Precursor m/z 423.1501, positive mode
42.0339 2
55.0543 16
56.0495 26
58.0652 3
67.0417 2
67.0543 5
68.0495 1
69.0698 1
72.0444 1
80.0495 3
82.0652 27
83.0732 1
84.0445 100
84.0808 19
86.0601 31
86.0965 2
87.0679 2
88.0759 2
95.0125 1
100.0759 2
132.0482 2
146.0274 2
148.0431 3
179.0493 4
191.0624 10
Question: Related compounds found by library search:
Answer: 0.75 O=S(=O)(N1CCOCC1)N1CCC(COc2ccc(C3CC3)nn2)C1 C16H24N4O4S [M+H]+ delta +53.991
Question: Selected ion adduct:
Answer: [M+H]+
Question: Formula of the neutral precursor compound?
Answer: C19H23FN4O4S
Question: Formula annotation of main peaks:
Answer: 191.0624 C10H8FN2O+, 86.0601 C4H8NO+, 84.0808 C5H10N+, 84.0445 C4H6NO+, 82.0652 C5H8N+, 67.0543 C5H7+, 56.0495 C3H6N+, 55.0543 C4H7+
Question: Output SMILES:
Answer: O=S(=O)(N1CCOCC1)N1CCC(COc2ccc(-c3cccc(F)c3)nn2)C1
Question: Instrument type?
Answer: Orbitrap ID-X
Question: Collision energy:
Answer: NCE 60
